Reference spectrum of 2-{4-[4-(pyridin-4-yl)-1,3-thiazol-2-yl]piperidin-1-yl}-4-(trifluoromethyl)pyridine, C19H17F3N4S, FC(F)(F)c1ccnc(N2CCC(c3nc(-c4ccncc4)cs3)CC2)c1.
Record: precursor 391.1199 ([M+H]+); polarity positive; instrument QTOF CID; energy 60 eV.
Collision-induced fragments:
136.022 100 C7H6NS+
189.050 87
104.050 76 C7H6N+
175.045 63
176.042 37
203.065 34 C11H11N2S+
227.080 33 C11H10F3N2+
202.056 31
Ion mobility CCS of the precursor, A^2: 192.1
